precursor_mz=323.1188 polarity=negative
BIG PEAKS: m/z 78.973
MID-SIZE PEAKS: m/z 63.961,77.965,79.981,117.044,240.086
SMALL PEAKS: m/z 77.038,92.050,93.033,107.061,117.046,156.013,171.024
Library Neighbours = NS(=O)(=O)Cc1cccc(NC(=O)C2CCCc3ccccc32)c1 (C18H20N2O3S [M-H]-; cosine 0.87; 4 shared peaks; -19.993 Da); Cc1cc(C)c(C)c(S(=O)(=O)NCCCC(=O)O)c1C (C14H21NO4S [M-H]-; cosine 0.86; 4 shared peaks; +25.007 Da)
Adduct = [M-H]-
Formula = C14H20N4O3S
Fragments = 156.013 C6H6NO2S-, 79.981 H2NO2S-, 78.973 HNO2S-, 77.965 NO2S-, 63.961 O2S-
Smiles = NS(=O)(=O)c1ccccc1N1CCN(C(=O)NC2CC2)CC1
Name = N-cyclopropyl-4-(2-sulfamoylphenyl)piperazine-1-carboxamide
Instrument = Bruker timsTOF Pro 2
Collision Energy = 60 eV
Ccs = 173.4
